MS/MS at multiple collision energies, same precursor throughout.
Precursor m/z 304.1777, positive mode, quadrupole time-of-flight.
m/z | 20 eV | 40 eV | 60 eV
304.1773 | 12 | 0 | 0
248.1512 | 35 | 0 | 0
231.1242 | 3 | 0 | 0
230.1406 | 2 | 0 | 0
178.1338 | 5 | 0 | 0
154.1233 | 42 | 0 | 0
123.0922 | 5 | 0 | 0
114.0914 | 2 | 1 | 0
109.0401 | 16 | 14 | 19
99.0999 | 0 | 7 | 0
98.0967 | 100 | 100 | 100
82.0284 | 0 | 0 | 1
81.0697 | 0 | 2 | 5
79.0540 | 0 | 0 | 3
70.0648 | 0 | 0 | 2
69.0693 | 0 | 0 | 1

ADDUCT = [M+H]+
FORMULA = C15H21N5O2
SMILES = CCC(=O)N1CCCCCC1c1noc(-c2cnn(C)c2)n1
